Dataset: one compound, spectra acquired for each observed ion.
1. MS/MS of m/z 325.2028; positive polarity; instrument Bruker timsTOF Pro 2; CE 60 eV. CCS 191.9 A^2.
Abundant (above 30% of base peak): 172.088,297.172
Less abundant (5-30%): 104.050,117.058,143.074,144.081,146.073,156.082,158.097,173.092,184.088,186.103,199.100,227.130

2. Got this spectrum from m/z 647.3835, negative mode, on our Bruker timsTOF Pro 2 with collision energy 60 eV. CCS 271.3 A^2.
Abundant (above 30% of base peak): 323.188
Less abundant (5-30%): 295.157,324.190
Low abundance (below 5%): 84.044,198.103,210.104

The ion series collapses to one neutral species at 324.1955 from 325.2028 as [M+H]+; 324.1954 from 647.3835 as [2M-H]-.
1. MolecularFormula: C19H24N4O
2. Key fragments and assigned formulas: from the [M+H]+ precursor, 297.172 C17H21N4O+, 227.130 C13H15N4+, 172.088 C10H10N3+, 144.081 C10H10N+, 104.050 C7H6N+
3. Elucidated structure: CC1(C(=O)N2CCC(c3cc(-c4ccncc4)[nH]n3)CC2)CCC1
